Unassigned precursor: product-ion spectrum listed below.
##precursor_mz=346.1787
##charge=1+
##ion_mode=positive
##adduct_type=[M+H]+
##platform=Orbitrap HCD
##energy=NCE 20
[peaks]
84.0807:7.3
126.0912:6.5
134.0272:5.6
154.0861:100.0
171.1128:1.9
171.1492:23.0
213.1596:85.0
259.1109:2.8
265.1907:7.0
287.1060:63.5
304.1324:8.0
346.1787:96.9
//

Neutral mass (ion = [M+H]+): 346.1787 - 1.0073 = 345.1714 Da.
We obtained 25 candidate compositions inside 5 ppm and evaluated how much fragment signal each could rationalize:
C15H27N3O4S -2.3 ppm, 100%
C13H21F2N7O2 -3.1 ppm, 98%
C15H24FN3O5 +4.1 ppm, 74%
C23H23NO2 -4.2 ppm, 60%
C14H25FN5O2P -4.5 ppm, 97%
In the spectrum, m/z 265.1907 is attributed to C15H25N2O2+ from C15H27N3O4S, which C13H21F2N7O2 cannot reproduce.
Fragment-based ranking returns C15H27N3O4S; error = -2.3 ppm, RDBE = 4.
Fragment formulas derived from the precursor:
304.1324 C12H22N3O4S+, loss of propene (C3H6)
287.1060 C12H19N2O4S+, loss of C3H9N
265.1907 C15H25N2O2+, loss of H3NO2S
213.1596 C11H21N2O2+, loss of C4H7NO2S
171.1492 C9H19N2O+, loss of C6H9NO3S
154.0861 C8H12NO2+, loss of C7H16N2O2S
84.0807 C5H10N+, loss of C10H18N2O4S
Our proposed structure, CC(C)N1C(=O)CN(C(=O)CC2(C)CCS(=O)(=O)N2)CC1(C)C, matches the formula C15H27N3O4S.
